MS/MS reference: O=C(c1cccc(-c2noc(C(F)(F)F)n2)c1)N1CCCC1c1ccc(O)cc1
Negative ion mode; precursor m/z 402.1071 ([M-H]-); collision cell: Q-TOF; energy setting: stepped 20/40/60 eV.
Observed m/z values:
mass/charge	Intensity	Annotation
87.000	29
132.058	143
136.997	780	C3F3N2O-
145.041	143	C8H5N2O-
160.049	45
172.052	231	C9H6N3O-
174.056	43	C10H8NO2-
186.056	34
289.100	100
290.107	30
332.105	368	C19H14N3O3-
402.108	999	C20H15F3N3O3-
